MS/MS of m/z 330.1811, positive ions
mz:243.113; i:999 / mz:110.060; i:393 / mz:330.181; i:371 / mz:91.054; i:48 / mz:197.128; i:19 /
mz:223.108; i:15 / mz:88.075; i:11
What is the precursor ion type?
[M+H]+
Molecule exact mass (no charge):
329.1739
What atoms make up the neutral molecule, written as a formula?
C18H23N3O3
Fingerprint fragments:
91.054 = benzyl/tropylium
Identify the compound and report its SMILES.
O=C(NCc1ccccc1)NCC(c1ccco1)N1CCOCC1
Which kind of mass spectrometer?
Orbitrap ID-X
CE:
NCE 15
